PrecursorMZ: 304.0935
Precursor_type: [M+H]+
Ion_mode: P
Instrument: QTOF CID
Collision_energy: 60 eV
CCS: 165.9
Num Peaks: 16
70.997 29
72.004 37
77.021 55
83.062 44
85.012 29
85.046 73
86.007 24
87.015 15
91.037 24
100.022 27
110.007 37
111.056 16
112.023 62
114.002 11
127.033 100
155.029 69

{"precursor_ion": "C12H16F2N3O2S+", "formula": "C12H15F2N3O2S", "rdbe": "6", "groups": "amide, thiazole", "name": "2-{[2-(3,3-difluorocyclobutyl)acetamido]methyl}-4-methyl-1,3-thiazole-5-carboxamide", "smiles": "Cc1nc(CNC(=O)CC2CC(F)(F)C2)sc1C(N)=O"}
